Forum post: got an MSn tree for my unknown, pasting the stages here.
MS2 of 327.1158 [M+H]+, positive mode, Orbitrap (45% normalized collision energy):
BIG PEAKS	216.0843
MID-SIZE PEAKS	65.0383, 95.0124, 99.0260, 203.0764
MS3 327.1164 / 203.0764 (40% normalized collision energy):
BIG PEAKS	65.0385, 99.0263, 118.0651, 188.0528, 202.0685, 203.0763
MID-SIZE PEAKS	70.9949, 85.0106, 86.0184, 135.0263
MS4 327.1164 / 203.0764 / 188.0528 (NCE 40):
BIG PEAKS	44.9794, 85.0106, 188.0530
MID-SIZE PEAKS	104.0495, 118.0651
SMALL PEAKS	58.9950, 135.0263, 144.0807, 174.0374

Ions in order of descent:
C18H19N2O2S+, minus C6H6NO2 gives C12H13NS+, minus CH3 gives C11H10NS+
{"formula": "C18H18N2O2S", "smiles": "Cc1cccc(-c2nc(C)c(CCNC(=O)c3ccco3)s2)c1"}
